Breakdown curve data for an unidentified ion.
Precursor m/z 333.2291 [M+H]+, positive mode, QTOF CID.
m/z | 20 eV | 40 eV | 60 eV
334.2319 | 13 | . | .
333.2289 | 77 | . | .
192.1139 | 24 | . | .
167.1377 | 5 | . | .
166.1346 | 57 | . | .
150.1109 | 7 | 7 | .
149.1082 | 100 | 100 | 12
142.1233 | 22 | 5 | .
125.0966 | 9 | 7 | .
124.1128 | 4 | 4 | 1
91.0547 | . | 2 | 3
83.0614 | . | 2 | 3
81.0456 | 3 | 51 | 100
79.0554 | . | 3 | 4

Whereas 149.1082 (C9H13N2+) is the most intense fragment under gentle conditions, 81.0456 (C4H5N2+) prevails under harsh ones.
{"fragments": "192.1139 C10H14N3O+; 166.1346 C9H16N3+; 149.1082 C9H13N2+; 142.1233 C8H16NO+; 81.0456 C4H5N2+", "formula": "C18H28N4O2", "smiles": "CC1(NC(=O)NCc2ccn(C3CCCC3)n2)CCOC1C1CC1", "name": "1-[(1-cyclopentyl-1H-pyrazol-3-yl)methyl]-3-(2-cyclopropyl-3-methyloxolan-3-yl)urea"}
